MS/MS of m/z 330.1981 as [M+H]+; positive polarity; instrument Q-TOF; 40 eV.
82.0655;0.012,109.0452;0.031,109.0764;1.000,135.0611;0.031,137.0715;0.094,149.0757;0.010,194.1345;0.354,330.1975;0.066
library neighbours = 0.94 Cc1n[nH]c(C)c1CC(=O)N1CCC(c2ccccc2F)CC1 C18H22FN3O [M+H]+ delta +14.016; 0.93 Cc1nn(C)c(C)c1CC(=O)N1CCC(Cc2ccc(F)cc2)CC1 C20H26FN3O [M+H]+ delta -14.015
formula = C19H24FN3O
smiles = Cc1c(CC(=O)N2CCC(Cc3cccc(F)c3)CC2)cnn1C
